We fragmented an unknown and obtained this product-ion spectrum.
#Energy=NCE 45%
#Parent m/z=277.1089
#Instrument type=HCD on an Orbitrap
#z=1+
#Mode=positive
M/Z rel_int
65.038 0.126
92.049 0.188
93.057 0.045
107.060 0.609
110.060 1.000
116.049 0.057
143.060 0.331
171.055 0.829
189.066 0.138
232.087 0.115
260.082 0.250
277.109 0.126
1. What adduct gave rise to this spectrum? [M+H]+
2. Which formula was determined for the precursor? C16H13N4O+
3. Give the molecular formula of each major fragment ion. 260.082 C16H10N3O+, 93.057 C6H7N+, 92.049 C6H6N+
4. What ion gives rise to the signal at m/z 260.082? C16H10N3O+
5. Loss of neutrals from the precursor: H3N (ammonia) to 260.082
6. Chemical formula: C16H12N4O
7. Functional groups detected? benzene ring, pyridine, indole
8. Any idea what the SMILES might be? O=c1c2[nH]c3ccccc3c2cnn1Cc1ccccn1
